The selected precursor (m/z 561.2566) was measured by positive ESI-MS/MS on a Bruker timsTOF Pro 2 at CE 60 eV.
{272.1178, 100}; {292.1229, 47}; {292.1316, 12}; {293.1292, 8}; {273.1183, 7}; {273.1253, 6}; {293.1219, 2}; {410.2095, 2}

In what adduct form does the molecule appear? [2M+Na]+. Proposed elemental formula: C13H17F2N3O. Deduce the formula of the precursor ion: C26H34F4N6NaO2+. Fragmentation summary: 292.1229 C13H17F2N3NaO+.
